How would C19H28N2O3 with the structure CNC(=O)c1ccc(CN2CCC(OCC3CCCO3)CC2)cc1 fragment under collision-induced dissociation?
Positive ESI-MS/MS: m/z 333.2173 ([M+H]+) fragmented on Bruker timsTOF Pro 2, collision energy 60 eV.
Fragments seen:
120.0813 (100.0) <C8H10N+>
148.0760 (6.6) <C9H10NO+>
91.0543 (6.4) <C7H7+>
90.0467 (5.8) <C7H6+>
118.0419 (5.8) <C8H6O+>
107.0494 (5.8) <C7H7O+>
77.0388 (3.6) <C6H5+>
119.0732 (3.4) <C8H9N+>
